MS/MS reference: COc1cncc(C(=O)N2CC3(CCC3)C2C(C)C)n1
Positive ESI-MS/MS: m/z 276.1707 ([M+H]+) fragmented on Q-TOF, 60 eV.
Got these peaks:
<peaks>
77.0388 | 7
79.0292 | 17
79.0545 | 19
81.0702 | 24
82.0287 | 14
93.0704 | 3
95.0855 | 2
109.0399 | 100
</peaks>
CCS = 164.7
